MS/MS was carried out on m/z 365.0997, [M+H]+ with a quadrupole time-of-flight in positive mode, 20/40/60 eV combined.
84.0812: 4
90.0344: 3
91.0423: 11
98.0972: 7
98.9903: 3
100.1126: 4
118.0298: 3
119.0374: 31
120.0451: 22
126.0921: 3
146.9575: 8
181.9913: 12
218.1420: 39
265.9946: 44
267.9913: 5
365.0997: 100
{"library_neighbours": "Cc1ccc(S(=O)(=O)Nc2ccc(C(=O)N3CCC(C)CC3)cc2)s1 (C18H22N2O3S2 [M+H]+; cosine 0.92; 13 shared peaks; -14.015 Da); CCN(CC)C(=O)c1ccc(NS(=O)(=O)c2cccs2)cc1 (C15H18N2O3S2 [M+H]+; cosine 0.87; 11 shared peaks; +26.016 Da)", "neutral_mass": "364.0915", "formula": "C17H20N2O3S2", "precursor_ion": "C17H21N2O3S2+", "groups": "amide; aniline nitrogen; sulfonamide; benzene ring; piperidine; thiophene", "smiles": "CC1CCCN(C(=O)c2ccc(NS(=O)(=O)c3cccs3)cc2)C1"}
